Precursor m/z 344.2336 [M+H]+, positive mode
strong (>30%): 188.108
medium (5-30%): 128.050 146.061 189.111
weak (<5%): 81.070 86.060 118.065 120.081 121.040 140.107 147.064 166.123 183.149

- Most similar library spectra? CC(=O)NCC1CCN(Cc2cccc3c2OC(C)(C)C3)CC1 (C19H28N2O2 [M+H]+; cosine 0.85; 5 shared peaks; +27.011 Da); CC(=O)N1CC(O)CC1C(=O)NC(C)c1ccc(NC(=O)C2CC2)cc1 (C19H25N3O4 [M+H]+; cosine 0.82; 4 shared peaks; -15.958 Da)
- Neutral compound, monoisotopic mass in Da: 343.2260
- Candidate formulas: C12H31ClFN7O (+0.2 ppm), C20H29N3O2 (+1.0 ppm), C18H34NO3P (-3.8 ppm), C15H29F4N3O (+4.8 ppm), C17H33N3O2S (-8.8 ppm); 20 CHNOPSFCl formulas within 10 ppm
- MolecularFormula: C20H29N3O2
- What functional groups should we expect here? amide; secondary amine; benzene ring
- Proposed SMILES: C1(NC(C)=O)CCC(NCCCC(=O)N2CCc3ccccc32)CC1
- Which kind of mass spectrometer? Bruker timsTOF Pro 2
- CE: 40 eV
- CCS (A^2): 187.8
